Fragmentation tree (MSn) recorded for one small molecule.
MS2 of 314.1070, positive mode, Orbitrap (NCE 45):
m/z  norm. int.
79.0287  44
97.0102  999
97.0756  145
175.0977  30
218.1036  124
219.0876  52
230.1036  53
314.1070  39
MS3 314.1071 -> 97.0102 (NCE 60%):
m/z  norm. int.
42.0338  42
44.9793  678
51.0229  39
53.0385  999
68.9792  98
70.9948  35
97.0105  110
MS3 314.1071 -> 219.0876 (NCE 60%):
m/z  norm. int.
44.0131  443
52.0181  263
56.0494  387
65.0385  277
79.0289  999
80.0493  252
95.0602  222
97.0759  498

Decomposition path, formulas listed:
C15H16N5OS+ -(C10H11N5O)-> C5H5S+
adduct: [M+H]+
formula: C15H15N5OS
smiles: Cc1cc(C)n(-c2ccc(C(=O)NCc3cccs3)nn2)n1
